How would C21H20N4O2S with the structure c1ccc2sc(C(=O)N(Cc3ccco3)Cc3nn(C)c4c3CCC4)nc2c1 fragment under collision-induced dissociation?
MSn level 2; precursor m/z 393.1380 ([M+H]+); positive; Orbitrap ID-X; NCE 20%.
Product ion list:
81.033 671 C5H5O+
135.092 999 C8H11N2+
203.118 161
215.118 243 C13H15N2O+
311.096 65 C16H15N4OS+
393.138 104 C21H21N4O2S+
